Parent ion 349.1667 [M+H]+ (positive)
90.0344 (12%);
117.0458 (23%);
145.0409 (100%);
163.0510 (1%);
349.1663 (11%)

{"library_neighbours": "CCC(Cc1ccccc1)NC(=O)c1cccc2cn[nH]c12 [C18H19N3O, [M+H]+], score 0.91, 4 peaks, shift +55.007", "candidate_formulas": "C20H20N4O2 (+2.3 ppm), C12H25ClN8S (-4.9 ppm), C10H24N10S2 (-9.4 ppm); 61 CHNOPSFCl formulas within 10 ppm", "formula": "C20H20N4O2", "fragments": "145.0409 C8H5N2O+, 117.0458 C7H5N2+, 90.0344 C6H4N+", "rdbe": "13", "smiles": "C1(N(CC)C(=O)c2cccc3cn[nH]c23)CCN(c2ccccc2)C1=O", "instrument": "Bruker timsTOF Pro 2", "collision_energy": "stepped 20/40/60 eV", "ccs": "183.4"}
